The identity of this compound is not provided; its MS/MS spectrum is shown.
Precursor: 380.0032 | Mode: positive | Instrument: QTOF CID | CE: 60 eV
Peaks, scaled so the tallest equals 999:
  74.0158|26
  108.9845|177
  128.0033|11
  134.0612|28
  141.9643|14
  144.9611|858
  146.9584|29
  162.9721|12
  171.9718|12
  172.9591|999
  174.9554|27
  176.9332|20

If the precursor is [M+H]+, then M = 380.0032 - 1.0073 = 378.9959 Da.
Taking C16H11Cl2N3O2S from the 162 candidates at 10 ppm (+2.7 ppm error, RDBE 12).
Explaining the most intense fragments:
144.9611 C6H3Cl2+, loss of C10H9N3O2S
108.9845 C6H2Cl+, loss of C10H10ClN3O2S
Fragment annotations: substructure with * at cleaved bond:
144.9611 *c1cc(Cl)ccc1Cl
Note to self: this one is COc1ccc(-c2nsc(NC(=O)c3cc(Cl)ccc3Cl)n2)cc1, C16H11Cl2N3O2S.
